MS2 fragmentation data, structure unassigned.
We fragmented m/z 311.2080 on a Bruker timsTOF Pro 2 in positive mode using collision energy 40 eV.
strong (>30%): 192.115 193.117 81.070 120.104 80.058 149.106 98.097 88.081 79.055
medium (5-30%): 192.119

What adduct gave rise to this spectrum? [M+H]+. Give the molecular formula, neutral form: C15H26N4O3. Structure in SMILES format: COCCC(CO)NC(=O)NC1CCCCC1n1cccn1.
